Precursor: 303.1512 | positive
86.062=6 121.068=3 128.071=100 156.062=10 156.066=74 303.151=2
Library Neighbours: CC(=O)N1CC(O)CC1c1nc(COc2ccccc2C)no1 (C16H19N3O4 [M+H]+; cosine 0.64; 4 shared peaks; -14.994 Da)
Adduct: [M+H]+
Formula: C14H20F2N2O3
Fragments: 156.066 C7H10NO3+; 156.062 C8H8F2N+; 128.071 C6H10NO2+; 86.062 C4H8NO+
Smiles: CC(=O)N1CC(O)CC1C(=O)N1CCC2(C)C(C1)C2(F)F
Instrument: Bruker timsTOF Pro 2
Collision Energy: 20 eV
Ccs: 164.0
